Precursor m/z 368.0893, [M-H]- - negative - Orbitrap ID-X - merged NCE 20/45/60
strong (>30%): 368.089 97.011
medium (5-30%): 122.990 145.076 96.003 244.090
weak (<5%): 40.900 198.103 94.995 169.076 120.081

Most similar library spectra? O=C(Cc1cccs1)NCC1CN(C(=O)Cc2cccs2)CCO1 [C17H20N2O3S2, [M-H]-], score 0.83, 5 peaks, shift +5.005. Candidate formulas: C19H19N3OS2 (-1.0 ppm), C13H22Cl2FN5S (+2.4 ppm), C19H13F6N (+3.7 ppm); 61 CHNOPSFCl formulas within 5 ppm. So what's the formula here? C19H19N3OS2. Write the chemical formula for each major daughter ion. 97.011 C5H5S-; 96.003 C5H4S-. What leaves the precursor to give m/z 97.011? C14H13N3OS. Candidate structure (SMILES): C(C(=O)Nc1c2c(nn1-c1cccc(C)c1C)CSC2)c1cccs1.
